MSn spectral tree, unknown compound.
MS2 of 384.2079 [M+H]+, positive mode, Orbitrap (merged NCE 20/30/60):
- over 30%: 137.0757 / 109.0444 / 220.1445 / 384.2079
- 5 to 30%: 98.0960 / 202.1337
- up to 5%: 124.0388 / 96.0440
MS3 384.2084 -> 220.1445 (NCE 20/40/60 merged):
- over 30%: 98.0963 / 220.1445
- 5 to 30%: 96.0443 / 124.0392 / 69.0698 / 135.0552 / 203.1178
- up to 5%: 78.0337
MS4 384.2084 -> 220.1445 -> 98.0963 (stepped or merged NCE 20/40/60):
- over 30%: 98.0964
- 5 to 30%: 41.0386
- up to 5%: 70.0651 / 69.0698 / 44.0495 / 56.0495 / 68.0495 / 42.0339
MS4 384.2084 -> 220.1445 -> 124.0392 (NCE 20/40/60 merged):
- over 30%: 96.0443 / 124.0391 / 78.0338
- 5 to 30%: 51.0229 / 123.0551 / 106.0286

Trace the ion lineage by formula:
C22H27FN3O2+ -(C10H9FO)-> C12H18N3O+ -(C6H6N2O)-> C6H12N+
1. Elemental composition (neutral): C22H26FN3O2
2. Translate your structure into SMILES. c1cc(F)ccc1C(C)(C)C(=O)N1CCC(CNC(=O)c2ccccn2)CC1
